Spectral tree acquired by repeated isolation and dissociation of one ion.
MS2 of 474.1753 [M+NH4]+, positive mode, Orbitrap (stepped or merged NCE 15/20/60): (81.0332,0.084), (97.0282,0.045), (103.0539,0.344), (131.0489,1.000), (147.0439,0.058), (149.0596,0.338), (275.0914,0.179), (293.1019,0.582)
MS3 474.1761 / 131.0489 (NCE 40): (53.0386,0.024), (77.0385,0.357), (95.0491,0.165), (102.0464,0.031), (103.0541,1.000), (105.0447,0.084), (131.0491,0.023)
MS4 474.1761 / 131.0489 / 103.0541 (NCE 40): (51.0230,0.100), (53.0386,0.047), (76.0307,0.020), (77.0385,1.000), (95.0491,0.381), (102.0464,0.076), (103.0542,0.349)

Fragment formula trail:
C24H28NO9+, minus C15H21NO8 gives C9H7O+, minus CO gives C8H7+
1. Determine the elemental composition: C24H24O9
2. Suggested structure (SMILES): Oc1ccc(C=CC(=O)OCC2OC(OC(=O)C=Cc3ccccc3)C(O)C(O)C2O)cc1
3. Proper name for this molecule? 1-O-Cinnamoyl-6-O-p-coumaroyl-b-D-glucopyranose
